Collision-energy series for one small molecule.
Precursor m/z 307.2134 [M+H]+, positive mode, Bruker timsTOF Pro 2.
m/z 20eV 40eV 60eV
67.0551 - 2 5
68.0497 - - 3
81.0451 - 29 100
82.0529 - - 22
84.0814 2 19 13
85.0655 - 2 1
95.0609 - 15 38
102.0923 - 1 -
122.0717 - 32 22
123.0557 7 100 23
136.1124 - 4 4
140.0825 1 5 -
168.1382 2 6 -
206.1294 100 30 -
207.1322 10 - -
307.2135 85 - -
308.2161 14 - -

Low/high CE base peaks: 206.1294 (C11H16N3O+) / 81.0451 (C4H5N2+).
FRAGMENTS: 206.1294 C11H16N3O+; 123.0557 C6H7N2O+; 122.0717 C6H8N3+; 95.0609 C5H7N2+; 84.0814 C5H10N+; 82.0529 C4H6N2+; 81.0451 C4H5N2+
FORMULA: C16H26N4O2
SMILES: COC1CCN(C2CCCC2NC(=O)CCc2c[nH]cn2)C1
